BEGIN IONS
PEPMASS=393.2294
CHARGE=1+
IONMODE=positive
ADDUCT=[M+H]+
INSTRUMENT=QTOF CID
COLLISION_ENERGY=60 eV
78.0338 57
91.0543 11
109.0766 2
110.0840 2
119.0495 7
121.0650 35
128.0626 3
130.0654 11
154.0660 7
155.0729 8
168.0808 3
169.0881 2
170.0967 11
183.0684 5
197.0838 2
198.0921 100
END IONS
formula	C23H28N4O2
diagnostic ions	91.0543 = benzyl/tropylium
smiles	CCn1ccnc1C1OCCCC1NCc1ccc(Oc2cccnc2)c(C)c1
